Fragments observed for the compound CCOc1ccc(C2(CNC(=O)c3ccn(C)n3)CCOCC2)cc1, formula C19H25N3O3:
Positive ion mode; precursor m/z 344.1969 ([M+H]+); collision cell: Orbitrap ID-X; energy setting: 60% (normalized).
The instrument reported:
67.0541 42, 91.0542 40, 97.0647 60, 107.0490 455, 109.0395 1000, 117.0698 130, 127.0502 459, 131.0491 65, 132.0569 82, 135.0804 57, 144.0569 79, 145.0647 430, 147.0803 117, 155.0603 55, 158.0726 60, 173.0963 97
